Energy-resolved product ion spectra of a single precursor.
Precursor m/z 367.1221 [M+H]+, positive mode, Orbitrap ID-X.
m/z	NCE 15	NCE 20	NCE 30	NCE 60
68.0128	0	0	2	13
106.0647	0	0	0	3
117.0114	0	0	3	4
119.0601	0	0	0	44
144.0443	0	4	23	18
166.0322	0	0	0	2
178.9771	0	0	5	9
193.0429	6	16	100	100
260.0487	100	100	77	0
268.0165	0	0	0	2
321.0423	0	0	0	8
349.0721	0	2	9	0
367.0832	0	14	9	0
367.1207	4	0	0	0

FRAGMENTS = 260.0487 C12H10N3O2S+
FORMULA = C19H18N4O2S
SMILES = Cc1ccc(NC(=O)CSc2nc(=O)cc(N)n2-c2ccccc2)cc1
